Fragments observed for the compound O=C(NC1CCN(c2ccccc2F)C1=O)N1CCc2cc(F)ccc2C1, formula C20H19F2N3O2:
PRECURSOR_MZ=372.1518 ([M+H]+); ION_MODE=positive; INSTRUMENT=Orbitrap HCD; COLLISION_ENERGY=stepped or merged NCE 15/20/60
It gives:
122.0397;179 C7H5FN+, 124.0553;165 C7H7FN+, 135.0601;269 C9H8F+, 152.0869;941 C9H11FN+, 160.0554;353 C10H7FN+, 178.0661;512 C10H9FNO+, 221.0721;999 C11H10FN2O2+, 372.1511;403 C20H20F2N3O2+
